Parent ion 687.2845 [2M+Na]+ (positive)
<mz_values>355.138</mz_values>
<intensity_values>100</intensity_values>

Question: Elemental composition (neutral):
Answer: C16H20N4O4
Question: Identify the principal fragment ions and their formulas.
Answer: 355.138 C16H20N4NaO4+
Question: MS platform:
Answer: Bruker timsTOF Pro 2
Question: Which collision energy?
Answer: 20 eV
Question: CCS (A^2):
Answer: 243.9
